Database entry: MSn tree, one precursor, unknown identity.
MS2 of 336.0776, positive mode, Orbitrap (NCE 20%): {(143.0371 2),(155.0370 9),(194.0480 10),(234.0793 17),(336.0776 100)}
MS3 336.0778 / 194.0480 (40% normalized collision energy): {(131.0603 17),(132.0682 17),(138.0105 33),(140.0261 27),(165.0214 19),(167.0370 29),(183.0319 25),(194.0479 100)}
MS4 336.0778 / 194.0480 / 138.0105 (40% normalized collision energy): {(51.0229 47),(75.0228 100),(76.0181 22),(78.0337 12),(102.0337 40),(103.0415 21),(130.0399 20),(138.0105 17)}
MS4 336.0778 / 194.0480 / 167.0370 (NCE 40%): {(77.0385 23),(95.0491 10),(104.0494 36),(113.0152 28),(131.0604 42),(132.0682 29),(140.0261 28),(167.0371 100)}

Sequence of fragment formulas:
C15H16Cl2N5+, minus C6H7ClN2 gives C9H9ClN3+, minus C2H4N2 gives C7H5ClN+
C15H16Cl2N5+, minus C6H7ClN2 gives C9H9ClN3+, minus CHN gives C8H8ClN2+
ADDUCT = [M+H]+
FORMULA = C15H15Cl2N5
SMILES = Cc1nc(N2CC(Cn3cc(Cl)cn3)C2)c(C#N)c(C)c1Cl
